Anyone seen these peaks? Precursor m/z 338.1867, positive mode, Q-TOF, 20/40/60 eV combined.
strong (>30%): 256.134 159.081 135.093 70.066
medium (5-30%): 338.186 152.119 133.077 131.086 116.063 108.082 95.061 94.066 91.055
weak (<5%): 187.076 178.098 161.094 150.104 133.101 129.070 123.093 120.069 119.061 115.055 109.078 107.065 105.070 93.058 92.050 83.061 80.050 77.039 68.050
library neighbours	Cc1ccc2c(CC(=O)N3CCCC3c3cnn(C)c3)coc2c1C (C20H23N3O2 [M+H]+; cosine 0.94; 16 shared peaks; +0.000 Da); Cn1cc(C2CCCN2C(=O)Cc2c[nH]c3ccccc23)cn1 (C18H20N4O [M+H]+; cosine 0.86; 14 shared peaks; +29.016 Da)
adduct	[M+H-H2O]+
formula	C20H25N3O3
fragments	256.134 C16H18NO2+; 159.081 C11H11O+; 135.093 C8H11N2+; 133.077 C8H9N2+; 108.082 C7H10N+; 94.066 C6H8N+; 91.055 C7H7+; 70.066 C4H8N+
smiles	CC1(C)C(NC(=O)c2cccc(-c3cnco3)c2)CC1N1CCOCC1
